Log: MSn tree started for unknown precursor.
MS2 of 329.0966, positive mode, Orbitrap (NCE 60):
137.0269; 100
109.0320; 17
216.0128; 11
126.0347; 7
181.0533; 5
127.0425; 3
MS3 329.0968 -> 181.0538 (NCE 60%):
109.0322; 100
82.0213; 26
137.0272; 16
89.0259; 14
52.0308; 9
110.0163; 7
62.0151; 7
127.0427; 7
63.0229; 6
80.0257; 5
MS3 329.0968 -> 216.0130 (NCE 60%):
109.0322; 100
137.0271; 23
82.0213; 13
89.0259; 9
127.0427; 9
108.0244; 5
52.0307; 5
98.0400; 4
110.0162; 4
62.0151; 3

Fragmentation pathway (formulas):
C14H18FN2O4S+ -(C6H11NO)-> C8H7FNO3S+
1. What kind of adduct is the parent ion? [M+H]+
2. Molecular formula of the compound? C14H17FN2O4S
3. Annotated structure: CS(=O)(=O)Nc1cc(C(=O)N2CCOCC23CC3)ccc1F
